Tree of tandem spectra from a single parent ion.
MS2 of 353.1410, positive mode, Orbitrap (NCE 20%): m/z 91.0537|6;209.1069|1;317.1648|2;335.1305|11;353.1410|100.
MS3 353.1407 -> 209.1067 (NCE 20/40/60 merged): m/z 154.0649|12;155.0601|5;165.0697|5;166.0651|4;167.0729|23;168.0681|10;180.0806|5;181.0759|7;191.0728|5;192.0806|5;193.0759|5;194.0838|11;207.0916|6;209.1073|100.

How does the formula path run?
C21H22ClN2O+ -(C7H9ClO)-> C14H13N2+
{"adduct": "[M+H]+", "formula": "C21H21ClN2O", "smiles": "OC1(c2cc3ccccc3nc2Cl)CCN(Cc2ccccc2)CC1"}
